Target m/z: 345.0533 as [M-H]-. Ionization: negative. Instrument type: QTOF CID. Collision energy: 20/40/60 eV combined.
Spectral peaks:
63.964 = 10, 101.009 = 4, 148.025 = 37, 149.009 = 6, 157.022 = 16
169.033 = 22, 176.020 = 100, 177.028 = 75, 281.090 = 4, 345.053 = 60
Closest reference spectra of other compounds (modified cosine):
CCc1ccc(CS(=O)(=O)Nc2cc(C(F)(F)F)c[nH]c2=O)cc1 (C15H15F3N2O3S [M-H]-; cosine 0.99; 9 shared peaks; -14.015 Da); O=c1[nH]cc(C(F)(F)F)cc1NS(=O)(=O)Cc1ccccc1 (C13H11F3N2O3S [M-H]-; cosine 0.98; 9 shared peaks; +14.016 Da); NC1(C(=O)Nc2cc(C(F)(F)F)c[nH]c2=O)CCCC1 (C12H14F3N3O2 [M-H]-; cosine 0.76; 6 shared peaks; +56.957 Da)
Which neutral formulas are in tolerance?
C14H13F3N2O3S (+2.0 ppm), C16H14N2O5S (-5.1 ppm), C13H11N6O4P (+7.6 ppm); 127 CHNOPSFCl formulas within 10 ppm
Formula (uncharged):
C14H13F3N2O3S
Fragment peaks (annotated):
177.028 C6H4F3N2O-; 169.033 C8H9O2S-; 157.022 C6H3F2N2O-; 63.964 O2S-
Give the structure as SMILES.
Cc1cccc(CS(=O)(=O)Nc2cc(C(F)(F)F)c[nH]c2=O)c1
Compound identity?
1-(3-methylphenyl)-N-[2-oxo-5-(trifluoromethyl)-1,2-dihydropyridin-3-yl]methanesulfonamide
